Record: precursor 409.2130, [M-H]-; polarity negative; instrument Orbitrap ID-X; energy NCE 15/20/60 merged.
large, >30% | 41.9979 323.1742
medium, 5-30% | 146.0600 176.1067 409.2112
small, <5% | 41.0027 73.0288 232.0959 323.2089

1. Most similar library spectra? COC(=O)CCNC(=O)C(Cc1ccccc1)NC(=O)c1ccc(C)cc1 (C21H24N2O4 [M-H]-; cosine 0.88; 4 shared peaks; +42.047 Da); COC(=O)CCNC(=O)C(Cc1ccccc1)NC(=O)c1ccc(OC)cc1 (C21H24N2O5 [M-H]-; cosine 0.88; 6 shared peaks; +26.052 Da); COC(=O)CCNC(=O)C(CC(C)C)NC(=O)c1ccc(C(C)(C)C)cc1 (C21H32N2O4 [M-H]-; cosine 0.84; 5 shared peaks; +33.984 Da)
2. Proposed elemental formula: C24H30N2O4
3. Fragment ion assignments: 41.9979 CNO-
4. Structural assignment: COC(=O)CCNC(=O)C(Cc1ccccc1)NC(=O)c1ccc(C(C)(C)C)cc1
